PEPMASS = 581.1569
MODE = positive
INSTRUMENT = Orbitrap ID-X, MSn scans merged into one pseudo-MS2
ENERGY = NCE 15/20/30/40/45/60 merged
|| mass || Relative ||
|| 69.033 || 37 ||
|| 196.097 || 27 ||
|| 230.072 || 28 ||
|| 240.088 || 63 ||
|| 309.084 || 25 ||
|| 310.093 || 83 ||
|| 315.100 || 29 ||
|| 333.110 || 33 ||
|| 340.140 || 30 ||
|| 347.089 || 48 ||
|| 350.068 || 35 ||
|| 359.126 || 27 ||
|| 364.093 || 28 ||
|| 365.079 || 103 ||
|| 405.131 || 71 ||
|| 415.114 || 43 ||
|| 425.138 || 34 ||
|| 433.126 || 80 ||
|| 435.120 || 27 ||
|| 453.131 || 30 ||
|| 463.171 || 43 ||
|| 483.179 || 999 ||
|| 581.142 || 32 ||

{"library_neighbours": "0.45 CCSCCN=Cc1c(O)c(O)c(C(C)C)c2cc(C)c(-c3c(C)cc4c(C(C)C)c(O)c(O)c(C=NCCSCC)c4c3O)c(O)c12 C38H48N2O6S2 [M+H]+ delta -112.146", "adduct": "[M+H]+", "formula": "C23H26FN6O9P", "fragments": "483.179 C23H24FN6O5+, 433.126 C21H17N6O5+, 69.033 C4H5O+", "class": "Benzene and substituted derivatives / Aniline and substituted anilines", "name": "Fostamatinib", "smiles": "COc1cc(Nc2ncc(F)c(Nc3ccc4c(n3)N(COP(=O)(O)O)C(=O)C(C)(C)O4)n2)cc(OC)c1OC"}
